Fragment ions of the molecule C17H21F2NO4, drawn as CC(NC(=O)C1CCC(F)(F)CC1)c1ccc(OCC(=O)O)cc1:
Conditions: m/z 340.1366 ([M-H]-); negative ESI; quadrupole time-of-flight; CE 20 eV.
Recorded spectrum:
> 119.049 92 C8H7O-
> 133.065 8 C9H9O-
> 142.065 16 C10H8N-
> 142.070 4
> 162.073 50
> 282.130 25 C15H18F2NO2-
> 340.136 100 C17H20F2NO4-
Collision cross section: 199.2
